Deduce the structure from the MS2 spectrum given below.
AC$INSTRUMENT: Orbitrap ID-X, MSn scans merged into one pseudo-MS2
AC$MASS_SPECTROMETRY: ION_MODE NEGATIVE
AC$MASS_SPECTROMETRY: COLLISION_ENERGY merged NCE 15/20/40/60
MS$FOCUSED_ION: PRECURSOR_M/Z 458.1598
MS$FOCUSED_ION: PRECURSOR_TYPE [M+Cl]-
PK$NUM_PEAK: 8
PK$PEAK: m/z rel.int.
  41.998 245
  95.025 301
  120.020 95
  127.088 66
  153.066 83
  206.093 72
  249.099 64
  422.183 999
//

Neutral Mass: 423.1907
Precursor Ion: C22H25ClN5O4-
Neutral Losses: ClH (hydrogen chloride) to 422.183
Formula: C22H25N5O4
Rdbe: 13
Groups: amide, benzene ring, piperidine
Smiles: CC(=O)N1CCC(NC(=O)C2CCCCN2C(=O)c2ccc(=O)[nH]n2)c2ccccc21
